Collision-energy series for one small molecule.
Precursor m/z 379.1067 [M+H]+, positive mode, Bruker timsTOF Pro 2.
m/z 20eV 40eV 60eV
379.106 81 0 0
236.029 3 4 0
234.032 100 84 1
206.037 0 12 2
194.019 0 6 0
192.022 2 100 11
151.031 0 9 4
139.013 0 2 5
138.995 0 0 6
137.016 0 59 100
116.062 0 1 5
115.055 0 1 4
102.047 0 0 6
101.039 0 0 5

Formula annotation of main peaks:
234.032 C12H9ClNO2+, 206.037 C11H9ClNO+, 192.022 C10H7ClNO+
Which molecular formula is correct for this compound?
C18H19ClN2O5
Assigned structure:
O=C(O)CC1CN(C(=O)CCc2ncc(-c3ccccc3Cl)o2)CCO1
